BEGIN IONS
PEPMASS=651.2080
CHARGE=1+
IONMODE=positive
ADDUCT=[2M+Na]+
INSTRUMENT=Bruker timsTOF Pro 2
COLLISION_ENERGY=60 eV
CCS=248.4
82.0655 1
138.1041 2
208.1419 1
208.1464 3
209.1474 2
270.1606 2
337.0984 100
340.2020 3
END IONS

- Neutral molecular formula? C17H18N2O2S
- Structure, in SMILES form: O=C(c1csc(-c2ccccc2)n1)N1CCOC2CCCC21
